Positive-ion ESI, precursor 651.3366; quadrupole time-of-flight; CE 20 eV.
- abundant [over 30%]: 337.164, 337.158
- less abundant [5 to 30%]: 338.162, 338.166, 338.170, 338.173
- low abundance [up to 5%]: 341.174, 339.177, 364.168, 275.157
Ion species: [2M+Na]+. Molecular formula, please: C17H22N4O2. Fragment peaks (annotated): 337.164 C17H22N4NaO2+.
